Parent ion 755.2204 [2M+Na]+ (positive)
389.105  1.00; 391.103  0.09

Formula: C19H18N4O2S
Precursor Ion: C38H36N8NaO4S2+
Instrument: Bruker timsTOF Pro 2
Collision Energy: 40 eV
Ccs: 276.6
